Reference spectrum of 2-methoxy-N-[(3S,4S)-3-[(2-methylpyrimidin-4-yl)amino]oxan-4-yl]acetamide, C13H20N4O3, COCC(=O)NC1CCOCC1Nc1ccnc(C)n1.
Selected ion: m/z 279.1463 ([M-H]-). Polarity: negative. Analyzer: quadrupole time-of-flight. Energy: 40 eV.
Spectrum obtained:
207.1255(100)  108.0579(69)  134.0727(45)  114.0564(12)  160.0889(11)  107.0622(6)  88.0411(4)  149.0622(2)
